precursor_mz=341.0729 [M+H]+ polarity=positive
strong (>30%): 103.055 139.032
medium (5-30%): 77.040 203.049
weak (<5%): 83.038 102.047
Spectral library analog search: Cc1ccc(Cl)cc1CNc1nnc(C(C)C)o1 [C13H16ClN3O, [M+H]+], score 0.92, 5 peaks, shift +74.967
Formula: C15H17ClN2O3S
Elemental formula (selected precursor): C15H18ClN2O3S+
Which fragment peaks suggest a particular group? 77.040 = phenyl
What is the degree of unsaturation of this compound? 8
Compound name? N-[1-(4-chlorophenyl)ethyl]-N-cyclopropyl-1-(1,2-oxazol-5-yl)methanesulfonamide
What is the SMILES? CC(c1ccc(Cl)cc1)N(C1CC1)S(=O)(=O)Cc1ccno1
Instrument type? Bruker timsTOF Pro 2
Collision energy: 20/40/60 eV combined
Collision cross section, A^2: 179.8
